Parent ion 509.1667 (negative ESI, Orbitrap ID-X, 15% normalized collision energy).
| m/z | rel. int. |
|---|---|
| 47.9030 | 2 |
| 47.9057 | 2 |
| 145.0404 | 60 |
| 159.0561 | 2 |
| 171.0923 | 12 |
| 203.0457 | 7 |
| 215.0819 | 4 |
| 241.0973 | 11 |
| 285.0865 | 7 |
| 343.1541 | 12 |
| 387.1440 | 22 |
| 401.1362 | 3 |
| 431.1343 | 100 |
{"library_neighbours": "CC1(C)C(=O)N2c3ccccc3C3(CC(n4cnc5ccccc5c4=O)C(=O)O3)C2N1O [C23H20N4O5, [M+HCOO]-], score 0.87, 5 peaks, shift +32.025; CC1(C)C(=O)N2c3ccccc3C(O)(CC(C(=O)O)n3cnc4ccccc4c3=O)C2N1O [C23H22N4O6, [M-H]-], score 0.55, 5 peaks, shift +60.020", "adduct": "[M+HCOO]-", "formula": "C24H24N4O6", "rdbe": "15", "smiles": "COC(=O)C(CC1(O)c2ccccc2N2C(=O)C(C)(C)N(O)C21)n1cnc2ccccc2c1=O", "name": "Tryptoquivaline R"}
